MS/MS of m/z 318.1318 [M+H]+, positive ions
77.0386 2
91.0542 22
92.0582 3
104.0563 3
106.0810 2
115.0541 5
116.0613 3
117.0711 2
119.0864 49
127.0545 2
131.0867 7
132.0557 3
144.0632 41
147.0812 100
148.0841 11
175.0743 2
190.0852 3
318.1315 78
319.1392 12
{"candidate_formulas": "C15H18F3NO3 (+2.0 ppm), C10H22ClF2N5S (-2.3 ppm), C9H23N3O7S (-3.6 ppm), C13H18ClF2N5 (+8.3 ppm), C10H16F5N5O (-9.4 ppm); 48 CHNOPSFCl formulas within 10 ppm", "formula": "C15H18F3NO3", "name": "5,6-dimethyl-N-(4,4,4-trifluoro-3-hydroxybutyl)-2,3-dihydro-1-benzofuran-2-carboxamide", "smiles": "Cc1cc2c(cc1C)OC(C(=O)NCCC(O)C(F)(F)F)C2", "instrument": "Bruker timsTOF Pro 2", "collision_energy": "stepped 20/40/60 eV", "ccs": "171.9"}
